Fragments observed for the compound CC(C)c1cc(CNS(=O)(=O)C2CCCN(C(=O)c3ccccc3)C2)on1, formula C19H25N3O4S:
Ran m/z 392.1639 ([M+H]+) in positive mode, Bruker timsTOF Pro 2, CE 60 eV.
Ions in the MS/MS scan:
77.0396:55[C6H5+] 105.0344:100[C7H5O+]
Collision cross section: 185.8
